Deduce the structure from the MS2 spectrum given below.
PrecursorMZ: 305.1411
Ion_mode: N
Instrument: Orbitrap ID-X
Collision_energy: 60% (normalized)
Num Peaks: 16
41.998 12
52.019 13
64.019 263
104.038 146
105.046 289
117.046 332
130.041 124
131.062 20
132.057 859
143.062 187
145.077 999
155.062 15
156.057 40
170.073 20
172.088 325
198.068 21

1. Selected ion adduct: [M-H]-
2. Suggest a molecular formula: C18H18N4O
3. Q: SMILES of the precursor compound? Cc1cc(NC2CCC(=O)NC2c2ccccc2)ncc1C#N
